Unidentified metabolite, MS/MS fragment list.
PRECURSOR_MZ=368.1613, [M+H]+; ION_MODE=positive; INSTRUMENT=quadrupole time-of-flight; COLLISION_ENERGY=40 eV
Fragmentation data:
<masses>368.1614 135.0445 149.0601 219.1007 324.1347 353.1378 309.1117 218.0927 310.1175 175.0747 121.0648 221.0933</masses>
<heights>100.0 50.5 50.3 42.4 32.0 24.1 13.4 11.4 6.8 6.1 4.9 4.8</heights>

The [M+H]+ assignment implies a neutral mass of 368.1613 - 1.0073 = 367.1540 Da.
10 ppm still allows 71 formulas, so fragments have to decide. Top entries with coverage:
C20H21N3O4 +2.2 ppm, 100%
C18H26NO5P -2.3 ppm, 100%
C15H22ClN7O2 +4.6 ppm, 100%
C14H22N7O3P +5.0 ppm, 100%
Equal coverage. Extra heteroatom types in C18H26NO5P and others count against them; C20H21N3O4 stands (+2.2 ppm, RDBE 12).
Fragment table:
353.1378 C19H19N3O4+, loss of a methyl radical (CH3)
324.1347 C18H18N3O3+, loss of C2H4O
218.0927 C11H12N3O2+, loss of C9H10O2
149.0601 C9H9O2+, loss of C11H13N3O2
135.0445 C8H7O2+, loss of C12H15N3O2; methylenedioxybenzyl or methoxybenzoyl
Portions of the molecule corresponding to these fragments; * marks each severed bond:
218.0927 *Nc1ccc2oc(N3CCOCC3)nc2c1
149.0601 *C(=O)c1ccc(C)c(OC)c1
Compound: 3-methoxy-4-methyl-N-[2-(morpholin-4-yl)-1,3-benzoxazol-5-yl]benzamide. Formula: C20H21N3O4. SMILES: COc1cc(C(=O)Nc2ccc3oc(N4CCOCC4)nc3c2)ccc1C.
